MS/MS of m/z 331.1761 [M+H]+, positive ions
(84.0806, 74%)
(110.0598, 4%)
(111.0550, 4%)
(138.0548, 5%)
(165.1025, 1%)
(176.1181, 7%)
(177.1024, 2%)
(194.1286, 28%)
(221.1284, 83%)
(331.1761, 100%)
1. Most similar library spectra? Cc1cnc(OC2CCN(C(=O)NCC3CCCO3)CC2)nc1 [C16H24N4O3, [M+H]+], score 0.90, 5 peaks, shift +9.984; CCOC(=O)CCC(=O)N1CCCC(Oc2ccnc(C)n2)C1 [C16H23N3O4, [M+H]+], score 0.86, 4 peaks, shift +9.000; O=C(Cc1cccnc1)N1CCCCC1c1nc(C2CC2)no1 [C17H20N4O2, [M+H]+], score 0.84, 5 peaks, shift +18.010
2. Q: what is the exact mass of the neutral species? 330.1692
3. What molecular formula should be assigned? C17H22N4O3
4. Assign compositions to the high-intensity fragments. 221.1284 C12H17N2O2+, 194.1286 C10H16N3O+, 176.1181 C10H14N3+, 138.0548 C7H8NO2+, 111.0550 C5H7N2O+, 110.0598 C6H8NO+, 84.0806 C5H10N+
5. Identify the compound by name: 2-(3,5-dimethyl-1,2-oxazol-4-yl)-1-(3-{[(6-methylpyridazin-3-yl)oxy]methyl}pyrrolidin-1-yl)ethan-1-one
6. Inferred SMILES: Cc1ccc(OCC2CCN(C(=O)Cc3c(C)noc3C)C2)nn1
7. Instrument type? Orbitrap ID-X
8. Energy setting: NCE 20%
